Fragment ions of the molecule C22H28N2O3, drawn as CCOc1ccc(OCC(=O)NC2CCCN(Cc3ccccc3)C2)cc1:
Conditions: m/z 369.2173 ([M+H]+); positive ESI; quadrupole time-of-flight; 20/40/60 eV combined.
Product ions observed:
LARGE, >30%: m/z 91.0544 [C7H7+]; 369.2178 [C22H29N2O3+]
MEDIUM, 5-30%: m/z 84.0809 [C5H10N+]; 173.1206 [C12H15N+]; 174.1283 [C12H16N+]
SMALL, <5%: m/z 82.0651 [C5H8N+]; 172.1129 [C12H14N+]
CCS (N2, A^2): 199.6
